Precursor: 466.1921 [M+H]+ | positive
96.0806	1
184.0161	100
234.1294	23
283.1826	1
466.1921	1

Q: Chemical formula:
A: C23H29ClFN3O4
Q: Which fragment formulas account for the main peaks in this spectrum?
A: 234.1294 C14H17FNO+; 184.0161 C8H7ClNO2+
Q: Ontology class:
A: Benzoic acids and derivatives
Q: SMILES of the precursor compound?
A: COc1cc(N)c(Cl)cc1C(=O)NC1CCN(CCCOc2ccc(F)cc2)CC1OC
Q: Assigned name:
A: cisapride
Q: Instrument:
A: Orbitrap ID-X
Q: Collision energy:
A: 30% (normalized)
